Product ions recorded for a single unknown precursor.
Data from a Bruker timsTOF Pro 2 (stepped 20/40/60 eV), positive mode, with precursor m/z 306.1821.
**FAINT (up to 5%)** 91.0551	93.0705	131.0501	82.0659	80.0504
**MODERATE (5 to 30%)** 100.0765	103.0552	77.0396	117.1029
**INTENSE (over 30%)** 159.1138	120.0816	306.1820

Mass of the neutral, [M+H]+ basis: 306.1821 - 1.0073 = 305.1748 Da
Mass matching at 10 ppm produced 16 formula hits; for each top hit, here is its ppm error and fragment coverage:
C9H23N9OS +0.6 ppm, 52%
C16H23N3O3 +2.9 ppm, 100%
C10H24N7O2P +6.3 ppm, 89%
C9H20FN9O2 +7.9 ppm, 89%
Consensus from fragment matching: C16H23N3O3 (+2.9 ppm error, RDBE 7).
Annotated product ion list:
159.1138 C7H15N2O2+, loss of C9H9NO
120.0816 C8H10N+, loss of C8H14N2O3; phenylalanine immonium
117.1029 C5H13N2O+, loss of C11H11NO2
103.0552 C8H7+, loss of C8H17N3O3
100.0765 C5H10NO+, loss of C11H14N2O2; methylene-morpholinium
91.0551 C7H7+, loss of C9H17N3O3; benzyl/tropylium
77.0396 C6H5+, loss of C10H19N3O3; phenyl
Cleavage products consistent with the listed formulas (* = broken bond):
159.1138 *N1CCOC(CNC(C)=O)C1
120.0816 *C(N)Cc1ccccc1
117.1029 *NCC1CN(*)CCO1
103.0552 *C(*)Cc1ccccc1
All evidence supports C16H23N3O3 with the connectivity CC(=O)NCC1CN(C(=O)C(N)Cc2ccccc2)CCO1.
